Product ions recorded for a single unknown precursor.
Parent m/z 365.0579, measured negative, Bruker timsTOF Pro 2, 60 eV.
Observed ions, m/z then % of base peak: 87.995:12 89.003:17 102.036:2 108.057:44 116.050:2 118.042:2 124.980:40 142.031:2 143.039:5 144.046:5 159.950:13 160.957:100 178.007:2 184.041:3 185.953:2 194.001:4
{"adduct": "[M-H]-", "formula": "C16H16Cl2N4O2", "smiles": "Cc1nccnc1N1CCN(C(=O)c2c(O)cc(Cl)cc2Cl)CC1"}
